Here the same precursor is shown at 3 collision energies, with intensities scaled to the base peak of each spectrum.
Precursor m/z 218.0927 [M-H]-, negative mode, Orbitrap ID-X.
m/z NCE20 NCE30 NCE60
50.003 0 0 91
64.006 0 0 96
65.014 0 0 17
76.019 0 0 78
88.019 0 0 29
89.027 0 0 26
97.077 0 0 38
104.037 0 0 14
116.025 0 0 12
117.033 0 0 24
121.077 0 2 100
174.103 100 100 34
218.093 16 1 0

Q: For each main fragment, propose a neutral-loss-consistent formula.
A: 174.103 C10H12N3-, 117.033 C6H3N3-, 116.025 C6H2N3-
Q: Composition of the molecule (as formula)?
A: C11H13N3O2
Q: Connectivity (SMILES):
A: c1nc2c(cnn2CC(C)C)cc1C(=O)O
